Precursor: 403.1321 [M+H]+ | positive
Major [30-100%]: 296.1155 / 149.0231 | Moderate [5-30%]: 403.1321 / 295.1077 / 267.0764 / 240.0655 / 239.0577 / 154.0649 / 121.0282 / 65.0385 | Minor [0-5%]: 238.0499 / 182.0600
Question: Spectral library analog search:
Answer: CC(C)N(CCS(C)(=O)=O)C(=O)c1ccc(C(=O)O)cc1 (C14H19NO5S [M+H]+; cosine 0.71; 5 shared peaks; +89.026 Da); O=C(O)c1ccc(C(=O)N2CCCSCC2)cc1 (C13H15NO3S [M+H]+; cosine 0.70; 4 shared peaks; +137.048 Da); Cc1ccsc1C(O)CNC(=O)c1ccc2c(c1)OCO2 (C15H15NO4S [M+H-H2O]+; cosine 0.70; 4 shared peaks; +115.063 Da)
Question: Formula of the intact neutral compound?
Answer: C20H22N2O5S
Question: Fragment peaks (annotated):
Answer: 296.1155 C17H16N2O3+; 267.0764 C15H11N2O3+; 149.0231 C8H5O3+
Question: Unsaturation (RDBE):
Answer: 11
Question: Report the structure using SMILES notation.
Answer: CCCS(=O)(=O)N1CCCc2ccc(NC(=O)c3ccc4c(c3)OCO4)cc21
Question: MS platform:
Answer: Orbitrap ID-X, MSn scans merged into one pseudo-MS2
Question: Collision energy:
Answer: merged NCE 20/30/40/60
